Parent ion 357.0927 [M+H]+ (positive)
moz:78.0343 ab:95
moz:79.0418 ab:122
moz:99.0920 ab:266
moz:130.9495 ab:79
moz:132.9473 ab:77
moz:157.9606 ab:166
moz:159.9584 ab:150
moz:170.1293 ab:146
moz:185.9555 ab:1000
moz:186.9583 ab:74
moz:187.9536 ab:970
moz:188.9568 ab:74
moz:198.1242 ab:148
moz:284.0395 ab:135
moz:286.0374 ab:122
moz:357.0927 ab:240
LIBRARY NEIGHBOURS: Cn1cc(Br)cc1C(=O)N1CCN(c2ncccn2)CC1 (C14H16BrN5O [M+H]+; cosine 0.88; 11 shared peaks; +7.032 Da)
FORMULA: C14H21BrN4O2
NAME: 2-[4-(4-bromo-1-methyl-1H-pyrrole-2-carbonyl)piperazin-1-yl]-N-ethylacetamide
SMILES: CCNC(=O)CN1CCN(C(=O)c2cc(Br)cn2C)CC1
INSTRUMENT: Bruker timsTOF Pro 2
COLLISION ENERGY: stepped 20/40/60 eV
CCS: 184.3
